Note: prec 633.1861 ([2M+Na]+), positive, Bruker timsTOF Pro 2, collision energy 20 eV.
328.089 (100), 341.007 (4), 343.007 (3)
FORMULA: C12H14F3N3O3
RDBE: 6
